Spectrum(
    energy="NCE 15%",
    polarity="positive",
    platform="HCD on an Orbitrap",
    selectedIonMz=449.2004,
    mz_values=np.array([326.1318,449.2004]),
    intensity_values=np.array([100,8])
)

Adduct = [M+H]+
Neutral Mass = 448.1933
Formula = C25H28N4O2S
Fragments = 326.1318 C18H20N3OS+
Smiles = COc1ccccc1NC(=O)CSc1nccnc1N1CCC(Cc2ccccc2)CC1
